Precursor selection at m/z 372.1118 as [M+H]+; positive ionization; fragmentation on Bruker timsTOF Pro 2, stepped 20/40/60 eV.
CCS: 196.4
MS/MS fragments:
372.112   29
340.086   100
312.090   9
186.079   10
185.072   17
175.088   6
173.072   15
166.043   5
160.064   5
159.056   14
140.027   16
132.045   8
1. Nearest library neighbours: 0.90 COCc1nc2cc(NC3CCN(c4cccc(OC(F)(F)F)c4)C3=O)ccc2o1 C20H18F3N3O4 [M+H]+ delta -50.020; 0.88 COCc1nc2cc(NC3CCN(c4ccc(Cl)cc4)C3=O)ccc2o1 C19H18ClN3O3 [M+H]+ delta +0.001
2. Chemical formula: C19H18ClN3O3
3. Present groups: lactam; methoxy; aniline nitrogen; benzene ring; aryl chloride
4. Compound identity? 1-(3-chlorophenyl)-3-{[2-(methoxymethyl)-1,3-benzoxazol-5-yl]amino}pyrrolidin-2-one
5. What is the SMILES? COCc1nc2cc(NC3CCN(c4cccc(Cl)c4)C3=O)ccc2o1
